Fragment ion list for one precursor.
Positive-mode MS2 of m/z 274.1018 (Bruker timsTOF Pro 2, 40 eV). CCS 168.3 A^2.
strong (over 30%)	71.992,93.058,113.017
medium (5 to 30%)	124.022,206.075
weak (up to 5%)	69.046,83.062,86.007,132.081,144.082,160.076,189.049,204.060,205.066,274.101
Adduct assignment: [M+H]+. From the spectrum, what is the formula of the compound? C14H15N3OS. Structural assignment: C(=O)(Nc1ccc(Sc2nccn2C)cc1)C1CC1.
